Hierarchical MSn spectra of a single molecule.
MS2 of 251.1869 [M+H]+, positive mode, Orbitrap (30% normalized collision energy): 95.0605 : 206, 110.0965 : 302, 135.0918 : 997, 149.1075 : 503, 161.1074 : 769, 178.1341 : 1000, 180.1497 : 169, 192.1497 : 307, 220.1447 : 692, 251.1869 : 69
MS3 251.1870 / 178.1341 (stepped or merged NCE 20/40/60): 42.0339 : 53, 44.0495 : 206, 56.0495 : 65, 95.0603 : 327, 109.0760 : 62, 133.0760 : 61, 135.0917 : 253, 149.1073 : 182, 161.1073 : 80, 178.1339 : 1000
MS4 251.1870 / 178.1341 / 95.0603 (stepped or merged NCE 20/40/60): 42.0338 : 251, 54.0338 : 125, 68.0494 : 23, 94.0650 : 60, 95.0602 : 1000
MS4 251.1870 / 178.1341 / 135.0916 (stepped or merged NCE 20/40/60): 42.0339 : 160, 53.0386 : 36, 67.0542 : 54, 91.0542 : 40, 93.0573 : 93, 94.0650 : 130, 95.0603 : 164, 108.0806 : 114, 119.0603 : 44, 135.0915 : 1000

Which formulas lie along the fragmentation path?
C13H23N4O+, minus C3H7NO gives C10H16N3+, minus C5H9N gives C5H7N2+
C13H23N4O+, minus C3H7NO gives C10H16N3+, minus C2H5N gives C8H11N2+
1. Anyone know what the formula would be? C13H22N4O
2. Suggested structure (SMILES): CC(=O)NCC1CCCN(C)C1c1cnn(C)c1
